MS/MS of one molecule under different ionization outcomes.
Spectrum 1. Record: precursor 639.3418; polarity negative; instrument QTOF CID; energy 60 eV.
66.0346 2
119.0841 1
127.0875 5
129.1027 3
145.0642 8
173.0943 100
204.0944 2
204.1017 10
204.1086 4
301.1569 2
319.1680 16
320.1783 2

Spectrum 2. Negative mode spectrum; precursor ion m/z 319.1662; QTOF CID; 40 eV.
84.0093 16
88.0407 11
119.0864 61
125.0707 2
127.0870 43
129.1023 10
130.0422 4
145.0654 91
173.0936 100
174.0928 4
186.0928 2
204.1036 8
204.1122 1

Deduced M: 320.1745 from 639.3418 as [2M-H]-; 320.1735 from 319.1662 as [M-H]-.
formula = C17H24N2O4
fragments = from the [M-H]- precursor, 173.0936 C7H13N2O3-; 145.0654 C10H9O-; 127.0870 C6H11N2O-; 119.0864 C9H11-; 84.0093 C3H2NO2-
smiles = Cc1ccc(C)c(CC(=O)N2CC(O)C(N(C)CC(=O)O)C2)c1
